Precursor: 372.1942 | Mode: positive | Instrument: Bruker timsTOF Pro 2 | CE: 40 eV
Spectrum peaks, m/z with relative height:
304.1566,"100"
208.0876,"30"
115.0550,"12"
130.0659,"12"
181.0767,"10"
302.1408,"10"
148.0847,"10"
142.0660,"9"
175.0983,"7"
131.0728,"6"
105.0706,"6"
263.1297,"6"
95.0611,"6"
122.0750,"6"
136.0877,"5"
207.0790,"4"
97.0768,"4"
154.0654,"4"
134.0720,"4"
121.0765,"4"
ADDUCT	[M+H]+
FORMULA	C21H21N7
SMILES	c1cccc2c1C(n1cccn1)CN(c1cncc(-n3nc(C)cc3C)n1)C2
